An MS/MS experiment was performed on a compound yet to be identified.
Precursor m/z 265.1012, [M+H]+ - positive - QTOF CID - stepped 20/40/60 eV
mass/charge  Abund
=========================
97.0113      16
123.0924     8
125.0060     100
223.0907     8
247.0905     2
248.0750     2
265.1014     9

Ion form [M+H]+; neutral M computed as 265.1012 - 1.0073 = 264.0939.
Candidates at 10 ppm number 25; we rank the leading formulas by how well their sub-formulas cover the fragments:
C13H16N2O2S +2.6 ppm, 100%
C10H17FN2O3S -1.8 ppm, 91%
C11H21O3PS -3.7 ppm, 85%
C8H17ClN6S +5.8 ppm, 24%
C12H21ClO2S -4.4 ppm, 12%
Most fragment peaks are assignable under C13H16N2O2S, so it is kept (+2.6 ppm, RDBE 7).
Taking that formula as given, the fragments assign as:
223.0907 C11H15N2OS+, loss of C2H2O
125.0060 C6H5OS+, loss of C7H12N2O
123.0924 C7H11N2+, loss of C6H6O2S
97.0113 C5H5S+, loss of C8H12N2O2
For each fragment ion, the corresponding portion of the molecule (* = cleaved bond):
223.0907 *NCC1CCC(*)N1C(=O)c1cscc1C
125.0060 *C(=O)c1cscc1C
97.0113 *c1cscc1C
Formula C13H16N2O2S - structure Cc1cscc1C(=O)N1C2CCC1CC(=O)NC2.
